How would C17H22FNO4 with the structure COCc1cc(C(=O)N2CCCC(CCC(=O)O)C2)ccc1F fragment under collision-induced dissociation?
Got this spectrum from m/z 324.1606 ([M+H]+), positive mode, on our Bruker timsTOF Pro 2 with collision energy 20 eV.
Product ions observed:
137.041:2, 153.035:10, 167.051:100, 292.135:11, 324.161:25.
CCS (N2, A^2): 173.8
